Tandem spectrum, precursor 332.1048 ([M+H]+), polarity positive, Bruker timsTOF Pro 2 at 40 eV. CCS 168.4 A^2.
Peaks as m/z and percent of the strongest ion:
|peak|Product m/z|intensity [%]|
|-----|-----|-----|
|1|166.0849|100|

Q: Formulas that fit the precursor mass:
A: C14H16F3N3OS (+2.7 ppm), C14H19FNO5P (-2.9 ppm), C10H15FN7O3P (+5.2 ppm), C11H23ClNO6P (+7.2 ppm), C15H17F3NO2P (+7.9 ppm); 69 CHNOPSFCl formulas within 10 ppm
Q: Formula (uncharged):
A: C14H16F3N3OS
Q: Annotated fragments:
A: 166.0849 C7H11F3N+
Q: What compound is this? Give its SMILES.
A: N#Cc1ccsc1NC(=O)CCN1CCCC(C(F)(F)F)C1
